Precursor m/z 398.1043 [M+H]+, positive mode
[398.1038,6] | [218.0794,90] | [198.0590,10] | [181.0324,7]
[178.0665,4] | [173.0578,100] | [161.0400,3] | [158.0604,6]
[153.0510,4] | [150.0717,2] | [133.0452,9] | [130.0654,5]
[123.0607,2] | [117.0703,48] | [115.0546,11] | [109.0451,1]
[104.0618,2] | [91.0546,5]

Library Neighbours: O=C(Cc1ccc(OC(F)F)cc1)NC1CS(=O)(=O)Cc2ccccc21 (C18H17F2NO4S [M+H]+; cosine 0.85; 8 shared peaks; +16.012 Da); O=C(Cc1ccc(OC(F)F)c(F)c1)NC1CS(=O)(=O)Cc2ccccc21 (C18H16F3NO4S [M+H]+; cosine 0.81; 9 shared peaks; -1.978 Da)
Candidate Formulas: C11H25FNO9PS (-0.4 ppm), C19H18F3NO3S (+2.7 ppm), C19H21F2NO2S2 (-2.9 ppm); 175 CHNOPSFCl formulas within 10 ppm
Formula: C19H18F3NO3S
Precursor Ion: C19H19F3NO3S+
Fragments: 218.0794 C10H11F3NO+; 173.0578 C9H8F3+; 117.0703 C9H9+
Groups: amide, sulfone, benzene ring, trifluoromethyl
Smiles: O=C(Cc1cccc(CC(F)(F)F)c1)NC1CS(=O)(=O)Cc2ccccc21
Instrument: Bruker timsTOF Pro 2
Collision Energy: stepped 20/40/60 eV
Ccs: 187.2
